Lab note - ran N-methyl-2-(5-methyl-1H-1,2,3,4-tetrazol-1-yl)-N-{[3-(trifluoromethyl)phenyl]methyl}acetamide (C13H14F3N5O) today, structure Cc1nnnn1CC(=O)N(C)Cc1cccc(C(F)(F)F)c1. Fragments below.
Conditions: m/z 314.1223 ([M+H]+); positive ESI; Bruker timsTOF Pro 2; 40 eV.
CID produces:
109.0451 [4] [C7H6F+], 159.0422 [100] [C8H6F3+], 202.0844 [7] [C10H11F3N+], 230.0795 [7] [C11H11F3NO+]
